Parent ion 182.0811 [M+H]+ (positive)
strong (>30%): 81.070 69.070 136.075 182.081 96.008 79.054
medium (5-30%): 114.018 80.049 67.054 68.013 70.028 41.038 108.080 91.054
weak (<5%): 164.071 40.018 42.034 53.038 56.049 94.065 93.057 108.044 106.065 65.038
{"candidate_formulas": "C9H11NO3 (-0.4 ppm), C7H13F2NS (+0.8 ppm), C4H12ClN5O (+4.3 ppm)", "formula": "C9H11NO3", "groups": "carboxylic acid", "smiles": "O=C(O)c1coc(C2CCCC2)n1", "instrument": "Orbitrap ID-X", "collision_energy": "NCE 45"}
